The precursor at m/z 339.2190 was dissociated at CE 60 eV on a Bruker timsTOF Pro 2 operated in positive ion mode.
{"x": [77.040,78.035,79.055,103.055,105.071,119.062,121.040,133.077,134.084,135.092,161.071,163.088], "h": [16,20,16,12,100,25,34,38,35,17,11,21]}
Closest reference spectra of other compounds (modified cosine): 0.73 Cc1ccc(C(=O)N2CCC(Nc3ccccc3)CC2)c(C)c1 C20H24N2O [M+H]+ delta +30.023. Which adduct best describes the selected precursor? [M+H]+. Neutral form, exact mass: 338.2107. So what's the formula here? C20H26N4O. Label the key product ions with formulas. 134.084 C8H10N2+, 133.077 C8H9N2+, 121.040 C6H5N2O+, 119.062 C7H7N2+, 105.071 C8H9+. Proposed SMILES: N1(c2ccc(C(=O)NCc3cccc(C)c3)cn2)CC(C)NC(C)C1.
